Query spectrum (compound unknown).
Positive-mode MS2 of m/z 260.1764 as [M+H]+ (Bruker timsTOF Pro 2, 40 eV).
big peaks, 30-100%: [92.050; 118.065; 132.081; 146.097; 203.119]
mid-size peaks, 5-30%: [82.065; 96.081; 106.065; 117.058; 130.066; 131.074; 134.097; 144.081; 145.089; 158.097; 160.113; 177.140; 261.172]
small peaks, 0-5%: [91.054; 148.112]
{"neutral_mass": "259.1685", "precursor_ion": "C15H22N3O+", "fragments": "203.119 C12H15N2O+, 160.113 C11H14N+, 146.097 C10H12N+, 134.097 C9H12N+, 132.081 C9H10N+, 130.066 C9H8N+, 118.065 C8H8N+, 92.050 C6H6N+", "formula": "C15H21N3O", "rdbe": "7", "groups": "urea, pyridine, piperidine", "name": "N-(prop-2-en-1-yl)-4-[(pyridin-3-yl)methyl]piperidine-1-carboxamide", "smiles": "C=CCNC(=O)N1CCC(Cc2cccnc2)CC1"}
